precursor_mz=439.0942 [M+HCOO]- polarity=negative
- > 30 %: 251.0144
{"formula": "C18H20Cl2N4O2", "groups": "amide, benzene ring, pyrazole, aryl chloride", "smiles": "CC(C)C(NC(=O)c1nn(-c2ccc(Cl)cc2Cl)c2c1CCC2)C(N)=O", "instrument": "Bruker timsTOF Pro 2", "collision_energy": "40 eV", "ccs": "276.3"}
